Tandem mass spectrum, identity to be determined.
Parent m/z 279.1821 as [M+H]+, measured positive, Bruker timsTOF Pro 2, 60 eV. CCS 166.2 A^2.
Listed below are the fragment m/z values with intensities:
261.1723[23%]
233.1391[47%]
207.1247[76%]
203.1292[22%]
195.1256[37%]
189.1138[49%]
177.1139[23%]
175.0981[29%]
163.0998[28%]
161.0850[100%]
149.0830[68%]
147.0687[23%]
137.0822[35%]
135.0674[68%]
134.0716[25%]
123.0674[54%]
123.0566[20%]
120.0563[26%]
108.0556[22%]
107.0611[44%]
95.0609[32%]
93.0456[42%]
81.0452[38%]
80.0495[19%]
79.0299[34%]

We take [M+H]+, so the intact neutral weighs 279.1821 - 1.0073 = 278.1748 Da.
Within 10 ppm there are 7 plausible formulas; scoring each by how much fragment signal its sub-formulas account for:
C14H22N4O2 +2.0 ppm, 100%
C12H27N2O3P -4.0 ppm, 29%
C13H26O6 +6.8 ppm, 54%
The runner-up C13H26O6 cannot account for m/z 161.0850, which C14H22N4O2 explains as C8H9N4+.
Since C14H22N4O2 explains more fragment intensity than any rival, it was chosen (+2.0 ppm, RDBE 6).
Fragment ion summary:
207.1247 C10H15N4O+, loss of C4H8O
161.0850 C8H9N4+, loss of C6H14O2
149.0830 C7H9N4+, loss of C7H14O2
135.0674 C6H7N4+, loss of C8H16O2
123.0674 C5H7N4+, loss of C9H16O2
Formula C14H22N4O2 - structure OCC1CCCN1c1cc(N2CCCOCC2)ncn1.
Because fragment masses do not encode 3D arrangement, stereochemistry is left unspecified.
